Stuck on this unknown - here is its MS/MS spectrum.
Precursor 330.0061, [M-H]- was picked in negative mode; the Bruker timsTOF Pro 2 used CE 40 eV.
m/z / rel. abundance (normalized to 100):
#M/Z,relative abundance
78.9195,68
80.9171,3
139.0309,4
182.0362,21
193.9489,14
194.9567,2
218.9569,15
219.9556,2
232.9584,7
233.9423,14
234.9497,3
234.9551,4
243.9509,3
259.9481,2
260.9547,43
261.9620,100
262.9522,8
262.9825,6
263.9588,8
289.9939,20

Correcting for [M-H]-, the parent compound comes out at 330.0061 + 1.0073 = 331.0134 Da.
Elemental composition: C12H12BrF2N3O, +0.6 ppm, RDBE 7.
Fragments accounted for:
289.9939 C12H9BrN3O-, loss of F2H2
261.9620 C10H5BrN3O-, loss of C2H6F2
260.9547 C10H4BrN3O-, loss of C2H7F2
193.9489 C7H3BrN2-, loss of C5H8F2NO
78.9195 Br-, loss of C12H11F2N3O; bromide
Fragments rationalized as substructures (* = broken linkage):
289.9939 *C(*)CN(CC)C(=O)c1cc(Br)cc2[nH]cnc12
261.9620 *CN(C*)C(=O)c1cc(Br)cc2[nH]cnc12
193.9489 *c1cc(Br)cc2[nH]cnc12
Output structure CCN(CC(F)F)C(=O)c1cc(Br)cc2[nH]cnc12, formula C12H12BrF2N3O.
